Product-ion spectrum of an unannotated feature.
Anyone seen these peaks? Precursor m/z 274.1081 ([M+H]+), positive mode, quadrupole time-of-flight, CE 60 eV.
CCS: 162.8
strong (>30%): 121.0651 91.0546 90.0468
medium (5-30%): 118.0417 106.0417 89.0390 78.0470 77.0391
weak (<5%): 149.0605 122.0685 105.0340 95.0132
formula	C15H15NO4
smiles	COC(=O)c1ccc(CN(C)C(=O)c2ccco2)cc1
